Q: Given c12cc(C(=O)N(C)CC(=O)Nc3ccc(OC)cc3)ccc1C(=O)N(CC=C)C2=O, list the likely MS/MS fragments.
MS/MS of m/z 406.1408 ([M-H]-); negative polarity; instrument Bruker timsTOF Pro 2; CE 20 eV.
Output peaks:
134.026[2] [C7H4NO2-]
186.056[14] [C11H8NO2-]
204.053[7] [C10H8N2O3-]
219.078[41] [C11H11N2O3-]
229.097[9] [C13H13N2O2-]
242.069[9]
255.078[4] [C14H11N2O3-]
257.093[60] [C14H13N2O3-]
283.072[9] [C15H11N2O4-]
391.119[7] [C21H17N3O5-]
406.141[100] [C22H20N3O5-]
Ion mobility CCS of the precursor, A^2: 207.2
